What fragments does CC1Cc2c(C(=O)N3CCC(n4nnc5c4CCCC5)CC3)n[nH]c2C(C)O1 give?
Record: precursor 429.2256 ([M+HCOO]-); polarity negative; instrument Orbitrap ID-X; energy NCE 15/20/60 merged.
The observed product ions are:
abundant: [383.220 [C20H27N6O2-], 122.072 [C6H8N3-]]
less abundant: [216.114 [C12H14N3O-]]
low abundance: [107.061 [C6H7N2-]]
